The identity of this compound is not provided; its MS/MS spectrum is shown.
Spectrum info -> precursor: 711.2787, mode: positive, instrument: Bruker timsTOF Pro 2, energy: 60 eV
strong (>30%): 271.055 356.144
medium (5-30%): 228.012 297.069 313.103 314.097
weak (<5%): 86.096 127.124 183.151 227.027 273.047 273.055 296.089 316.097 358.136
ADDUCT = [2M+H]+
PRECURSOR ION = C38H43N6O4S2+
FRAGMENTS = 297.069 C16H13N2O2S+; 228.012 C12H6NO2S+
FORMULA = C19H21N3O2S
SMILES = CC(C)N1CCN(C(=O)c2csc(-c3cc4ccccc4o3)n2)CC1
